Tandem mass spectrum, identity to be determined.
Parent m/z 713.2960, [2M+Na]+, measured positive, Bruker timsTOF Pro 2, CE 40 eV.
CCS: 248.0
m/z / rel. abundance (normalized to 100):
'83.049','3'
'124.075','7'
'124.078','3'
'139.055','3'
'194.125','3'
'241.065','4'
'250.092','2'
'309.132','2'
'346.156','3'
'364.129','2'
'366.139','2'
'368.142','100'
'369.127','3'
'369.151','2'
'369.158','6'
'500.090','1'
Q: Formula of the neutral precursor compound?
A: C13H18F3N7O
Q: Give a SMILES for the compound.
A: Cc1n[nH]c(C)c1C1COCCN1Cc1nnnn1CC(F)(F)F
